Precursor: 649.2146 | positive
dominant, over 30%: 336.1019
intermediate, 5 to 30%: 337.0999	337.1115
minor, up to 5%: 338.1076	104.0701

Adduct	[2M+Na]+
Neutral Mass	313.1126
Formula	C15H17F2NO4
Smiles	O=C(O)COc1ccc(C(=O)N2CCC(C(F)F)CC2)cc1
Instrument	Bruker timsTOF Pro 2
Collision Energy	stepped 20/40/60 eV
Ccs	253.8
